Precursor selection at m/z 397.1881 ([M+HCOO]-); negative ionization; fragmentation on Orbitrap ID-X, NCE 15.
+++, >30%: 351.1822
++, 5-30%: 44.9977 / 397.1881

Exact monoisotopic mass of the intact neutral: 352.1899. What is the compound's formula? C20H24N4O2. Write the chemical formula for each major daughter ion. 351.1822 C20H23N4O2-. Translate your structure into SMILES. Cn1nc2c(c1CNC(=O)c1cccc(C(=O)NC3CC3)c1)CCCC2.
